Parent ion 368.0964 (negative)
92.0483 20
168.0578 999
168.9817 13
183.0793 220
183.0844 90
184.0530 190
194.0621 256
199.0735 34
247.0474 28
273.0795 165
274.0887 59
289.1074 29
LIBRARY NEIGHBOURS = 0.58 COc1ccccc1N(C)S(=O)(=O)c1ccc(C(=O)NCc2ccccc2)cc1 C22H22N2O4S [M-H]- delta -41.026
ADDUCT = [M-H]-
FORMULA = C20H19NO4S
FRAGMENTS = 183.0793 C13H11O-, 168.0578 C12H8O-
GROUPS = methoxy; aniline nitrogen; sulfonamide; benzene ring
SMILES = COc1ccc(-c2ccc(S(=O)(=O)Nc3ccccc3OC)cc2)cc1
INSTRUMENT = Bruker timsTOF Pro 2
COLLISION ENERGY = 60 eV
CCS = 194.4
